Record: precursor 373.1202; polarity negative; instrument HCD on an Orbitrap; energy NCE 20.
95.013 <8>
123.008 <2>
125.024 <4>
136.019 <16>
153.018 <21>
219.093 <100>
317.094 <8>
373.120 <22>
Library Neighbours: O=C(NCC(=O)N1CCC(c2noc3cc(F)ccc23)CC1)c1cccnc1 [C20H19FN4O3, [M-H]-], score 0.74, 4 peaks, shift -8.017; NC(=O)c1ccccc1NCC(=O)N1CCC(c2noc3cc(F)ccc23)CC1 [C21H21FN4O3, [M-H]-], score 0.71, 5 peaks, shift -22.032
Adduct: [M-H]-
Formula: C19H19FN2O5
Smiles: O=c1cc(CO)oc(CN2CCC(c3noc4cc(F)ccc34)CC2)c1O
